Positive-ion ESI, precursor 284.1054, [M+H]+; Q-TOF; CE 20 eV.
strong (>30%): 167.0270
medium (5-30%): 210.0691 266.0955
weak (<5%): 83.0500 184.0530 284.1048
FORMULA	C14H18ClNO3
FRAGMENTS	266.0955 C14H17ClNO2+, 210.0691 C11H13ClNO+, 167.0270 C9H8ClO+
NEUTRAL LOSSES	H2O (water) to 266.0955
SMILES	Cc1cc(Cl)c(C(=O)NC(C)C(C)C(=O)O)cc1C
